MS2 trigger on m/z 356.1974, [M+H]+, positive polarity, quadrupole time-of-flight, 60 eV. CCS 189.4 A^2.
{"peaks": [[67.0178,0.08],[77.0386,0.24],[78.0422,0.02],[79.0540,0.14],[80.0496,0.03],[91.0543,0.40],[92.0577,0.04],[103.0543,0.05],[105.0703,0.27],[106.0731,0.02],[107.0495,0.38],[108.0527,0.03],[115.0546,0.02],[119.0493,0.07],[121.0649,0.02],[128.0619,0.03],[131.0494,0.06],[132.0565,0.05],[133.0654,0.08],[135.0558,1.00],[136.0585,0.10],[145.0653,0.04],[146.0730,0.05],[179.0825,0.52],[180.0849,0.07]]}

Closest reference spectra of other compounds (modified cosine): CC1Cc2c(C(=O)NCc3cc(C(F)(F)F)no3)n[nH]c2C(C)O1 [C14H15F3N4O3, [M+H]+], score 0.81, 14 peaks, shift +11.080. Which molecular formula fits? C20H25N3O3. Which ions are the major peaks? 179.0825 C9H11N2O2+; 135.0558 C7H7N2O+; 91.0543 C7H7+. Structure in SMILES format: CC1Cc2c(C(=O)NCc3ccccc3OCC3CC3)n[nH]c2C(C)O1.
